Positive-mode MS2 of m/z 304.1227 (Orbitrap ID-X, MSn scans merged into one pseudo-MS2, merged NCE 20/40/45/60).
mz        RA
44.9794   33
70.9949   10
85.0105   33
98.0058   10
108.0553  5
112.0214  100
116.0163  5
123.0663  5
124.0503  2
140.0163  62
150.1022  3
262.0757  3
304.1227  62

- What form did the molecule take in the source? [M+H]+
- Determine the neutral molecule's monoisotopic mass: 303.1154
- So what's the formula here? C14H17N5OS
- What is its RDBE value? 9
- Structure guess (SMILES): CC(C)c1nn(C)cc1-c1noc(CCc2cscn2)n1
